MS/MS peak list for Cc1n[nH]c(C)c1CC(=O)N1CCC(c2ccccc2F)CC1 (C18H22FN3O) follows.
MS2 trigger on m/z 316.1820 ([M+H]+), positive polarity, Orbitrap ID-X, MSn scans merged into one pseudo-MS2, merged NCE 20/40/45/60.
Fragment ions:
mass/charge	316.182	180.118	137.071	135.060	109.076	109.045	68.049	42.034
rel_int	13	87	13	11	100	11	24	32
